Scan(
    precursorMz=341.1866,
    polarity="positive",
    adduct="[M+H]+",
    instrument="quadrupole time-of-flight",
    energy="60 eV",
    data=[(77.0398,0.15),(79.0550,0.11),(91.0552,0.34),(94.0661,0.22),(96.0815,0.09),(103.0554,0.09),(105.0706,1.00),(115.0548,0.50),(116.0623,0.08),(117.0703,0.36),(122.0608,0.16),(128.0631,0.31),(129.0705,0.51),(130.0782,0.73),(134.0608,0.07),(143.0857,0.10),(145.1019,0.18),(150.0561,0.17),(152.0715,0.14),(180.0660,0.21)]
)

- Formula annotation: C20H24N2O3
- Write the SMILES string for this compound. n1c(C(=O)N2CCCC2c2ccccc2C)coc1C1CCOCC1
